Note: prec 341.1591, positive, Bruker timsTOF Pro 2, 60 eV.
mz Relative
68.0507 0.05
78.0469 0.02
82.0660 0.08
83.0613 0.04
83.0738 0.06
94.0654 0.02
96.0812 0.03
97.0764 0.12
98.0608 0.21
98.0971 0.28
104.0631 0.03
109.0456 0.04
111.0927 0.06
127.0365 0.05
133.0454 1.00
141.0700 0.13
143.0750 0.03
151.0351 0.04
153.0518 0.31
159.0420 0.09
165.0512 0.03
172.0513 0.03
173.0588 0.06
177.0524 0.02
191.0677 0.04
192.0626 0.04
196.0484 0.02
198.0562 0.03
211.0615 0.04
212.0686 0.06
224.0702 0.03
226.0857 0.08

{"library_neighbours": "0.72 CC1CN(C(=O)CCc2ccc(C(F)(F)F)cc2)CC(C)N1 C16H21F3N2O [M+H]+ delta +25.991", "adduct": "[M+H]+", "candidate_formulas": "C11H17FN10O2 (-0.5 ppm), C16H19F3N4O (+2.1 ppm), C14H24F3N2O2P (-2.7 ppm), C14H25FO8 (-4.5 ppm), C15H29FO3S2 (-7.0 ppm); 50 CHNOPSFCl formulas within 10 ppm", "formula": "C16H19F3N4O", "precursor_ion": "C16H20F3N4O+", "fragments": "226.0857 C12H11F3N+, 159.0420 C8H6F3+, 98.0608 C5H8NO+, 83.0738 C5H9N+, 82.0660 C5H8N+", "name": "N-ethyl-1,5-dimethyl-N-{2-[4-(trifluoromethyl)phenyl]ethyl}-1H-1,2,3-triazole-4-carboxamide", "smiles": "CCN(CCc1ccc(C(F)(F)F)cc1)C(=O)c1nnn(C)c1C"}
